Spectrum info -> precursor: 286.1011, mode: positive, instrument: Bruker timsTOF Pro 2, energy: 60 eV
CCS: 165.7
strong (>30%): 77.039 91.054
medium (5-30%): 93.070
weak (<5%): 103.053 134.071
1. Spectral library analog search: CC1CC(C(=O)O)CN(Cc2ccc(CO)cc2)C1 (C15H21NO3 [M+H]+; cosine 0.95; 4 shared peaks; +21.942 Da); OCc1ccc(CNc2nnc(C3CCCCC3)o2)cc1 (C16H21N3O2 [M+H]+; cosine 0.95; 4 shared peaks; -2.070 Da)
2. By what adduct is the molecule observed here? [M+H]+
3. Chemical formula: C15H15N3OS
4. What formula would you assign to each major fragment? 93.070 C7H9+; 91.054 C7H7+; 77.039 C6H5+
5. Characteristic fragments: 91.054 = benzyl/tropylium, 77.039 = phenyl
6. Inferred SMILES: C(Sc1nnc(C)c(C)c1C#N)c1ccc(CO)cc1
